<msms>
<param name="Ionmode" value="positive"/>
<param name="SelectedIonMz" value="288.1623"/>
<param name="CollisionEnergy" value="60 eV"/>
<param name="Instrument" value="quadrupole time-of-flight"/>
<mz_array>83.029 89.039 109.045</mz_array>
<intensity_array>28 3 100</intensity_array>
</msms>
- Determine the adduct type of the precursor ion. [M+H]+
- Molecular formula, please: C15H18FN5
- Report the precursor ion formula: C15H19FN5+
- Give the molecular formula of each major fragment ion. 109.045 C7H6F+, 89.039 C7H5+
- Motif-indicating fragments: 109.045 = fluorobenzyl
- Which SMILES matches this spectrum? c1(CN(Cc2ccc(F)cc2)C2CC2)nnnn1C1CC1
